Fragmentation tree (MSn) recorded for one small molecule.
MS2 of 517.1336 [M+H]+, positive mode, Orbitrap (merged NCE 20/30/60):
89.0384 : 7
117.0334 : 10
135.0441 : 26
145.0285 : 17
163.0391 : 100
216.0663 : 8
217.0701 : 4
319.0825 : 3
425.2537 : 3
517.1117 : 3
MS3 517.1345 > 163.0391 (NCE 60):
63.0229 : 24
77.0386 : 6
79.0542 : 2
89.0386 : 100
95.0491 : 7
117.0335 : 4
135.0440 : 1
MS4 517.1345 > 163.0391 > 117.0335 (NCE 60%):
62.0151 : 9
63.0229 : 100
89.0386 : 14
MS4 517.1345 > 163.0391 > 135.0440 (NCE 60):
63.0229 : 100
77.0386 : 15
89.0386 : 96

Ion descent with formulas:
C25H25O12+ -(C16H18O9)-> C9H7O3+ -(CH2O2)-> C8H5O+
C25H25O12+ -(C16H18O9)-> C9H7O3+ -(CO)-> C8H7O2+
formula	C25H24O12
class	Organic oxygen compounds > Organooxygen compounds > Alcohols and polyols
smiles	C(=O)(C=Cc1ccc(O)c(O)c1)OC1(C(=O)O)CC(O)C(O)C(OC(=O)C=Cc2ccc(O)c(O)c2)C1
name	Cynarin
